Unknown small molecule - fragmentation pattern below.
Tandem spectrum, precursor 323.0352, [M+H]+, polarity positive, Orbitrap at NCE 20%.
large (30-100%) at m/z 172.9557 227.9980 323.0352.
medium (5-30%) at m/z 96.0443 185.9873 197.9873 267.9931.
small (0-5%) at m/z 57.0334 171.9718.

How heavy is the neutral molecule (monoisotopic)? 322.0276. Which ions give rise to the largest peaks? 227.9980 C10H8Cl2NO+, 197.9873 C9H6Cl2N+, 185.9873 C8H6Cl2N+, 172.9557 C7H3Cl2O+, 96.0443 C5H6NO+. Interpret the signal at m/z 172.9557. C7H3Cl2O+. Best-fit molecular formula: C15H12Cl2N2O2. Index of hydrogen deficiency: 10. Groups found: amide; benzene ring; pyridine; aryl chloride. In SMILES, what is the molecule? c1cc(OC2CN(C(=O)c3ccc(Cl)cc3Cl)C2)ccn1.
